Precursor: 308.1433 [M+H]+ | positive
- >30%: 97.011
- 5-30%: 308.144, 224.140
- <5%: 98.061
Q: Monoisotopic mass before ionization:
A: 307.1354
Q: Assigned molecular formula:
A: C15H21N3O2S
Q: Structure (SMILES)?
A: O=C1CCC(C(=O)N2CCCN(Cc3cccs3)CC2)N1
Q: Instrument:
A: Bruker timsTOF Pro 2
Q: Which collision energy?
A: 20 eV
Q: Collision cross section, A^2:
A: 165.1
